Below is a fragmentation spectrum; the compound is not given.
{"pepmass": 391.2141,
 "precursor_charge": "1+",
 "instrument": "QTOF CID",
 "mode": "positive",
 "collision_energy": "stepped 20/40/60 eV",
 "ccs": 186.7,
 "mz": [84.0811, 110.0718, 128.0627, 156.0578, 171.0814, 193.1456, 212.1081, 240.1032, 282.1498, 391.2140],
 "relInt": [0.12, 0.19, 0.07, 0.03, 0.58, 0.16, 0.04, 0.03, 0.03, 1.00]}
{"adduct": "[M+H]+", "formula": "C23H26N4O2", "smiles": "COc1ccc2cccc(CC(=O)N3CCC(N(C)c4cccnn4)CC3)c2c1", "name": "2-(7-methoxynaphthalen-1-yl)-1-{4-[methyl(pyridazin-3-yl)amino]piperidin-1-yl}ethan-1-one"}
